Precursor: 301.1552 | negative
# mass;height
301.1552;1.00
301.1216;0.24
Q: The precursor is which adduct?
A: [M-H]-
Q: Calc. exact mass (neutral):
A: 302.1630
Q: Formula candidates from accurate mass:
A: C11H23N6O2P (+1.5 ppm), C17H22N2O3 (-1.9 ppm), C9H24ClFN6O2 (-2.8 ppm); 13 CHNOPSFCl formulas within 5 ppm
Q: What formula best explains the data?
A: C17H22N2O3
Q: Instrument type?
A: Orbitrap ID-X
Q: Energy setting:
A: NCE 20
